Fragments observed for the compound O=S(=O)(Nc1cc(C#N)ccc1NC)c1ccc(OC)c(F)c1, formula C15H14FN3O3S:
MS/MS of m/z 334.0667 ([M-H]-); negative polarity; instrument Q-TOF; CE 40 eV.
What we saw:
Peak m/z,norm. int.,Ion
189.002,348,C7H6FO3S-
173.979,53,
126.013,73,
125.041,1000,C7H6FO-
110.017,293,
105.034,53,C7H5O-
Ion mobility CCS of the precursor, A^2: 174.6
